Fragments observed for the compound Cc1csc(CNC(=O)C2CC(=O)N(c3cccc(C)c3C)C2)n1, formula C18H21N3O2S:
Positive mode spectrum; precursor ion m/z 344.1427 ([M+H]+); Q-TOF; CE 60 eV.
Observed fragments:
ABUNDANT, > 30 %: [105.071 [C8H9+] 112.022 [C5H6NS+] 134.097 [C9H12N+]]
LESS ABUNDANT, 5–30 %: [72.004 77.040 [C6H5+] 79.055 91.055 [C7H7+] 103.055 [C8H7+] 107.086 [C8H11+] 119.075 144.082 [C10H10N+] 145.089 [C10H11N+] 146.061 [C9H8NO+]]
LOW ABUNDANCE, ≤ 5 %: [118.066 [C8H8N+] 131.073 [C9H9N+] 132.082 [C9H10N+]]
